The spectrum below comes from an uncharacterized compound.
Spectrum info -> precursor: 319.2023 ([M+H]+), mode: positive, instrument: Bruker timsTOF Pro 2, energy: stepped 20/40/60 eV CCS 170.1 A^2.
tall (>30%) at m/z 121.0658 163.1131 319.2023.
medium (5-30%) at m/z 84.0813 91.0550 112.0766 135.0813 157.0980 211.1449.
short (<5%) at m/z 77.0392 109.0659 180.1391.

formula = C18H26N2O3
smiles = c1(C(C)(C)CNC(=O)C2CCCCC(=O)N2)ccc(OC)cc1
name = N-[2-(4-methoxyphenyl)-2-methylpropyl]-7-oxoazepane-2-carboxamide
